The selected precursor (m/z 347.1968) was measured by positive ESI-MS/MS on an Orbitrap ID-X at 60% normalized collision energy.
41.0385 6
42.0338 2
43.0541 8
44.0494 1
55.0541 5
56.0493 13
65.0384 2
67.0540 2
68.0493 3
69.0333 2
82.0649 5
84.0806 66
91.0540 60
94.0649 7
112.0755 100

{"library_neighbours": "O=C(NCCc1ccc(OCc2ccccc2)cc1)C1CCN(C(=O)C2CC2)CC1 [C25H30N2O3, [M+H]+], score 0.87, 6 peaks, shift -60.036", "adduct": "[M+H]+", "formula": "C19H26N2O4", "fragments": "112.0755 C6H10NO+, 91.0540 C7H7+, 84.0806 C5H10N+", "groups": "carboxylic acid; amide; benzene ring; piperidine", "smiles": "CC(C)C(=O)N1CCC(C(=O)N(CC(=O)O)Cc2ccccc2)CC1"}
